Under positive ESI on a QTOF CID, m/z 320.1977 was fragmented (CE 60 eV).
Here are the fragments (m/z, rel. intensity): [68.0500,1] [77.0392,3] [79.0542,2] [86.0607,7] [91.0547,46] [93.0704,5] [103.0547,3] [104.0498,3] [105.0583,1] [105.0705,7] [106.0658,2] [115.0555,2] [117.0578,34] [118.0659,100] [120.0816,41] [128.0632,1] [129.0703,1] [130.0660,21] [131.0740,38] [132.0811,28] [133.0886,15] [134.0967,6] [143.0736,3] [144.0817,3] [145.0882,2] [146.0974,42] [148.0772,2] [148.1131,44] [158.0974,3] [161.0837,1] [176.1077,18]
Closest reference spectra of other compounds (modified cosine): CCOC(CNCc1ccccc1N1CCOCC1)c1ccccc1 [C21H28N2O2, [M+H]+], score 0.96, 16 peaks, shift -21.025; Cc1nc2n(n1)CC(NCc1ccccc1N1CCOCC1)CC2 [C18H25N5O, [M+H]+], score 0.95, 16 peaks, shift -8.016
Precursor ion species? [M+H]+
Monoisotopic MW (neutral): 319.1896
Q: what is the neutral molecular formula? C17H25N3O3
Key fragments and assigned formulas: 148.1131 C10H14N+, 146.0974 C10H12N+, 132.0811 C9H10N+, 131.0740 C9H9N+, 120.0816 C8H10N+, 118.0659 C8H8N+, 117.0578 C8H7N+, 91.0547 C7H7+
What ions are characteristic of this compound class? 91.0547 = benzyl/tropylium
Chemical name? 4-hydroxy-N-methyl-N-{[2-(morpholin-4-yl)phenyl]methyl}pyrrolidine-2-carboxamide
Connectivity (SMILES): CN(Cc1ccccc1N1CCOCC1)C(=O)C1CC(O)CN1
